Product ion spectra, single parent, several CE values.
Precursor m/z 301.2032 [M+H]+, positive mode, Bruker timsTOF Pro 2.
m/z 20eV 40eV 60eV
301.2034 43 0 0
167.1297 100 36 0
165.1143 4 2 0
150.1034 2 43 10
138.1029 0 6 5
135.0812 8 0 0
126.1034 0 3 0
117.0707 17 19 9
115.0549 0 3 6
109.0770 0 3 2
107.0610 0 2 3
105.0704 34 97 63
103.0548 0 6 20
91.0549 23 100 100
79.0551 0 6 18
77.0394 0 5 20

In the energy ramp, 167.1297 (C8H15N4+) starts as the base peak and 91.0549 (C7H7+) ends as it.
Q: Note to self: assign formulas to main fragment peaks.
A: 167.1297 C8H15N4+; 150.1034 C8H12N3+; 117.0707 C9H9+; 105.0704 C8H9+; 103.0548 C8H7+; 91.0549 C7H7+; 79.0551 C6H7+; 77.0394 C6H5+
Q: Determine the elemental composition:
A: C17H24N4O
Q: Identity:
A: (3R)-3-({[2-(dimethylamino)-6-methylpyrimidin-4-yl]methyl}amino)-3-phenylpropan-1-ol
Q: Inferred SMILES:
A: Cc1cc(CNC(CCO)c2ccccc2)nc(N(C)C)n1
